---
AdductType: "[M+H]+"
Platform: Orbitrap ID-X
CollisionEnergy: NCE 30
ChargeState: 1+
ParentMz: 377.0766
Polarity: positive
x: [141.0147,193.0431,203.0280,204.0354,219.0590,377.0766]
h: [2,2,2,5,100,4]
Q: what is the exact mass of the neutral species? 376.0693
Which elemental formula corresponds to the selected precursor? C18H15F2N2O3S+
Suggest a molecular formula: C18H14F2N2O3S
Unsaturation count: 12
Any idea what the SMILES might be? COc1cccc2sc(N3CC(OC(=O)c4c(F)cccc4F)C3)nc12
